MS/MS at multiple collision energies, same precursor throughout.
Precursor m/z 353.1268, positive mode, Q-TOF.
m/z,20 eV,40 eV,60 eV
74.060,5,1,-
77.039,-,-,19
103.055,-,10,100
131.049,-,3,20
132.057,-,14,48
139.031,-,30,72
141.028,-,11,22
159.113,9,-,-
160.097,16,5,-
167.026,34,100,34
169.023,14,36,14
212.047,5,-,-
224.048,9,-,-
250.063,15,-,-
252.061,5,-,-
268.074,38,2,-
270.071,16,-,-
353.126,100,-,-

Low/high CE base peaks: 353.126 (C17H22ClN2O4+) / 103.055 (C8H7+).
1. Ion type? [M+H]+
2. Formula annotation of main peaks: 268.074 C13H15ClNO3+; 250.063 C13H13ClNO2+; 167.026 C9H8ClO+; 139.031 C8H8Cl+; 131.049 C9H7O+; 103.055 C8H7+; 77.039 C6H5+
3. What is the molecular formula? C17H21ClN2O4
4. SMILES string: O=C(C1CCOc2ccc(Cl)cc21)N1CC(OC(=O)NC(C)C)C1
